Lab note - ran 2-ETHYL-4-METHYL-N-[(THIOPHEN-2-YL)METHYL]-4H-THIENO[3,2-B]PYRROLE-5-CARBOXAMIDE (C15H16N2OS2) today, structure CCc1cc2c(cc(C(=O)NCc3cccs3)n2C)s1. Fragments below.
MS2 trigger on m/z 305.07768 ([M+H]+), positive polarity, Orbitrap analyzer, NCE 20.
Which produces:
peaks = [(97.01024, 10, "C5H5S+"), (166.06813, 5, "C9H12NS+"), (178.06830, 3), (192.04743, 100, "C10H10NOS+")]
